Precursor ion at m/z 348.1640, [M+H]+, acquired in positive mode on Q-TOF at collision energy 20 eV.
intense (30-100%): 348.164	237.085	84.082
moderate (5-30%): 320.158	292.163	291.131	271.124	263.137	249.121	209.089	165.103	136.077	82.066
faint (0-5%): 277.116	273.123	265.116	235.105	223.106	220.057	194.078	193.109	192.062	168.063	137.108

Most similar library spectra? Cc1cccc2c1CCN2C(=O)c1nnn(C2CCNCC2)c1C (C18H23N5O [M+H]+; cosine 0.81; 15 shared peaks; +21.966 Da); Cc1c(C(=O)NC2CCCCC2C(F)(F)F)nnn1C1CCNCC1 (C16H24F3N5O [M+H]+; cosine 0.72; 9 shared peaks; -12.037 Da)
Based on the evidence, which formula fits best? C17H19F2N5O
Give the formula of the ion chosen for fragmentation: C17H20F2N5O+
Which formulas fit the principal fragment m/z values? 84.082 C5H10N+; 82.066 C5H8N+
Which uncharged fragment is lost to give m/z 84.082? C12H10F2N4O
Structurally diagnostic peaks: 84.082 = tetrahydropyridinium (piperidine type)
What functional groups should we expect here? amide, secondary amine, benzene ring, piperidine, aryl fluoride
Annotated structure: Cc1c(C(=O)N2CCc3c(F)cc(F)cc32)nnn1C1CCNCC1
